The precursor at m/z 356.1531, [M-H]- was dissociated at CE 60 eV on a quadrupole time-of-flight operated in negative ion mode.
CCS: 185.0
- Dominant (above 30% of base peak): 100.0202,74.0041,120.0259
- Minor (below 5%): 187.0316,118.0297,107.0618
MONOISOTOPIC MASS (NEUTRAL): 357.1601
Write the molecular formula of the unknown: C18H20FN5O2
Can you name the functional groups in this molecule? amide; tertiary amine; nitrile; benzene ring; morpholine; imidazole; aryl fluoride
Which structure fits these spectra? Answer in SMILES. CN1CCOC(CNC(=O)c2ccc(F)c(C#N)c2)C1c1cncn1C
